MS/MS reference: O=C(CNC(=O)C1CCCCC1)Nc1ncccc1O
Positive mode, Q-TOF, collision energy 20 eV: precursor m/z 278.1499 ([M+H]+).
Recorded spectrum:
+, 0-5%: 151.050 [C7H7N2O2+]
++, 5-30%: 168.103 [C9H14NO2+] / 278.151 [C14H20N3O3+] / 260.140 [C14H18N3O2+] / 83.086 [C6H11+] / 112.112 [C7H14N+] / 168.077 [C7H10N3O2+] / 140.107 [C8H14NO+]
+++, 30-100%: 111.056 [C5H7N2O+]
Collision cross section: 167.8
